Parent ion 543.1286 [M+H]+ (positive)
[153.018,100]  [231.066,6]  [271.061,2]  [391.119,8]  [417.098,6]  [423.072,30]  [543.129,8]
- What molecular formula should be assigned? C30H22O10
- The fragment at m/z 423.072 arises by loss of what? C8H8O
- What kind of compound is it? Flavonoids / Biflavonoids and polyflavonoids
- NP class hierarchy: Shikimates and Phenylpropanoids / Flavonoids / Flavanones
- Substructures: ketone, phenol, benzene ring
- What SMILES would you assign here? O=C1CC(c2ccc(O)cc2)Oc2c1c(O)cc(O)c2C1C(=O)c2c(O)cc(O)cc2OC1c1ccc(O)cc1
- Genus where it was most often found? Garcinia
- Instrument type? Orbitrap ID-X
- Energy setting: 15% (normalized)
